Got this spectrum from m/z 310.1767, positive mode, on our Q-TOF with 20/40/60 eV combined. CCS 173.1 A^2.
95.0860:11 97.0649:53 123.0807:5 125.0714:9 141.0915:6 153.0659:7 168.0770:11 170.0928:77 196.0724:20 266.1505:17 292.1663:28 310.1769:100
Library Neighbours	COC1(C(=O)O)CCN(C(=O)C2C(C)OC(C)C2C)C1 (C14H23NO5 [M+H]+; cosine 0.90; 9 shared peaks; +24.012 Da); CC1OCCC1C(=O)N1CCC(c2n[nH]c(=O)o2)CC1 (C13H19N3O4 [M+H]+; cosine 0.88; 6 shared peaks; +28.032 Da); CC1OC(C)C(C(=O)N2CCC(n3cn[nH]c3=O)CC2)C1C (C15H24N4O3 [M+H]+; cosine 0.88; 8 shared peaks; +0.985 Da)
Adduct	[M+H]+
Neutral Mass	309.1689
Formula	C15H23N3O4
Precursor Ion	C15H24N3O4+
Smiles	CC1OC(C)C(C(=O)N2CCC(c3n[nH]c(=O)o3)CC2)C1C
